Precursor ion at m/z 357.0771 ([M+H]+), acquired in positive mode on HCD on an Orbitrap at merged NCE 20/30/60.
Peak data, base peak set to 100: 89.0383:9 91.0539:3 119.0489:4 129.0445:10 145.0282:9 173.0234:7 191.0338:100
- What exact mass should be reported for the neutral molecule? 356.0685
- What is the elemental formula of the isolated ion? C22H13O5+
- Major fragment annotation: 173.0234 C10H5O3+, 145.0282 C9H5O2+, 119.0489 C8H7O+
- Fragment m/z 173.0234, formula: C10H5O3+
- Which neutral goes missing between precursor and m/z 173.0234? C12H8O2
- Predicted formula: C22H12O5
- How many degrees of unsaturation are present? 17
- Please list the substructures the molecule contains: ketone, phenol, benzene ring, furan
- Annotated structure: O=C(c1cc2ccccc2oc1=O)c1coc2c1cc(O)c1ccccc12
